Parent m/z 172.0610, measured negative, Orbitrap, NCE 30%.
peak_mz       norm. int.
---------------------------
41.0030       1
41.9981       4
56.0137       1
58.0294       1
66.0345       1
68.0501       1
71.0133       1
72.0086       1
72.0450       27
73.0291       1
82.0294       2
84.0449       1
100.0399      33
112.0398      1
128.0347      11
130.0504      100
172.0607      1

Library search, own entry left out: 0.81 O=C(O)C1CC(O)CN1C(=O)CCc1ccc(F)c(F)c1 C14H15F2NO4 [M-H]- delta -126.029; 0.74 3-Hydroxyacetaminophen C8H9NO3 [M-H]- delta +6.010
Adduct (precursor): [M-H]-
What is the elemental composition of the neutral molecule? C7H11NO4
In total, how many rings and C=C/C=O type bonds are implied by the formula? 3
Compound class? Carboxylic acids and derivatives / Amino acids, peptides, and analogues
Predicted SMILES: CC(=O)N1CC(O)CC1C(=O)O
